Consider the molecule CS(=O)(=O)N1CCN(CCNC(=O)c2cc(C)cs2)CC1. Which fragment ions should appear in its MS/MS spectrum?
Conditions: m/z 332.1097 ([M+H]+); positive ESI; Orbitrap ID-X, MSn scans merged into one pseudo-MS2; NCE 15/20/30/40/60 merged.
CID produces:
**strong, above 30% of base peak** 332.1091; 125.0054; 168.0477
**medium, 5-30%** 53.0385; 97.0105; 44.9793
**weak, below 5%** 244.0427
